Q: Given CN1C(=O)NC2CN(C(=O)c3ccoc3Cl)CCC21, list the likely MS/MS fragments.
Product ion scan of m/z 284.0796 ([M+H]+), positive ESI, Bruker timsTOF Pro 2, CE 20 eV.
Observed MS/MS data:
| m/z | rel. int. |
|---|---|
| 128.975 | 100 |
| 139.088 | 2 |
| 182.093 | 5 |
| 284.080 | 93 |
